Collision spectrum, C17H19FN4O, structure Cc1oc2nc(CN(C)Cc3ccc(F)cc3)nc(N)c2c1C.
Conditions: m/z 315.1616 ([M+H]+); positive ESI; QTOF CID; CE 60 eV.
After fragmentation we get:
m/z 83.029 | 20; 89.039 | 3; 92.050 | 4; 107.060 | 4; 109.045 | 100 <C7H6F+>; 120.045 | 2; 134.072 | 2; 135.056 | 10; 137.071 | 3; 147.056 | 3 <C8H7N2O+>; 149.071 | 9 <C8H9N2O+>; 176.084 | 5 <C9H10N3O+>.
